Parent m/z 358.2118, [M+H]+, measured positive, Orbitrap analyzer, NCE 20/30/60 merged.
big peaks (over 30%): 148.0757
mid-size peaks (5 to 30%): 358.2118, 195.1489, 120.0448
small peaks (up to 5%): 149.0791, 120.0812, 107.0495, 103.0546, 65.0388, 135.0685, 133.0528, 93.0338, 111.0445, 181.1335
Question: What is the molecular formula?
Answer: C20H27N3O3
Question: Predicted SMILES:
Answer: O=C(CN1CCOc2ccccc21)N1CCC(C(=O)N2CCCC2)CC1
